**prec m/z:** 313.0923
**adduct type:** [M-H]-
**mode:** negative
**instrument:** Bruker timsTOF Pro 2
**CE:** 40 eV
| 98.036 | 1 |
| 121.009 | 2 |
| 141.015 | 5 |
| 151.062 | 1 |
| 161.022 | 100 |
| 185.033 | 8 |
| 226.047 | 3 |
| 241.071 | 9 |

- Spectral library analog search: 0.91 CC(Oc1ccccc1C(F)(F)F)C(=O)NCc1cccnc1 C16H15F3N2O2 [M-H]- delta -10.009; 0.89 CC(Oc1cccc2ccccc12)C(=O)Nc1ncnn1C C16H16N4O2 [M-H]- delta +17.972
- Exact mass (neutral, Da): 314.0991
- Formulas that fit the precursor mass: C13H13F3N4O2 (+1.6 ppm), C18H16ClFN2 (+3.1 ppm), C16H20F2S2 (+6.8 ppm), C19H11FN4 (+8.9 ppm), C8H11F5N8 (-9.9 ppm); 54 CHNOPSFCl formulas within 10 ppm
- Based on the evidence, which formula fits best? C13H13F3N4O2
- Which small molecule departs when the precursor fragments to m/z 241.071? C3H4O2
- Report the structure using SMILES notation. CC(Oc1ccc(C(F)(F)F)cc1)C(=O)Nc1nncn1C
